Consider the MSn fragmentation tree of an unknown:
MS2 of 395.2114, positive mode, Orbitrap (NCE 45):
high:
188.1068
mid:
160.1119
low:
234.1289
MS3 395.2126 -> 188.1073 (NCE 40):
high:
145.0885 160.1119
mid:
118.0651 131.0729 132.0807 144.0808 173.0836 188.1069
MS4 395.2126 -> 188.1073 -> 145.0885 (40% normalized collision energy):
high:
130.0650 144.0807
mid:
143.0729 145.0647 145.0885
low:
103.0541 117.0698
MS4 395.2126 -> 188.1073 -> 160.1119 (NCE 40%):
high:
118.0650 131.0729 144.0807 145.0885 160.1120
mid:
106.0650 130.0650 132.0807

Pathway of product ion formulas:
C24H28FN2O2+ -(C12H14FNO)-> C12H14NO+ -(C2H3O)-> C10H11N+
C24H28FN2O2+ -(C12H14FNO)-> C12H14NO+ -(CO)-> C11H14N+
1. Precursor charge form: [M+H]+
2. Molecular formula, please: C24H27FN2O2
3. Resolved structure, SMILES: CC1(C)C(=O)N(CCN2CCC(C(=O)c3ccc(F)cc3)CC2)c2ccccc21
